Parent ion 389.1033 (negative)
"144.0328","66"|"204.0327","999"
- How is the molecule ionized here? [M+HCOO]-
- Which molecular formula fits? C17H17ClN4O2
- Formula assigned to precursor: C18H18ClN4O4-
- Structure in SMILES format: O=C1NCC(O)CC12CN(c1ccnc(-c3cccc(Cl)c3)n1)C2
- Instrument: Bruker timsTOF Pro 2
- Energy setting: 60 eV
- CCS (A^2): 199.8
